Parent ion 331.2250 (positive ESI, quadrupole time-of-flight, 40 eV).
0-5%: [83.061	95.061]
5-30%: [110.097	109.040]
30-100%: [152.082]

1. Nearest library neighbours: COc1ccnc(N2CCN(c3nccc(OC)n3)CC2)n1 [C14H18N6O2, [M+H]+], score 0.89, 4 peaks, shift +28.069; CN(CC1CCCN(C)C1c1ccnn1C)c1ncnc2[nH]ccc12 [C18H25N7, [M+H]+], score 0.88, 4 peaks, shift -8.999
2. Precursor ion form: [M+H]+
3. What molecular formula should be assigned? C17H26N6O
4. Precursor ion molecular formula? C17H27N6O+
5. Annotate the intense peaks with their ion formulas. 152.082 C7H10N3O+; 110.097 C7H12N+; 109.040 C5H5N2O+
6. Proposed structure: COc1ccnc(N(C)CC2CCCN(C)C2c2ccnn2C)n1
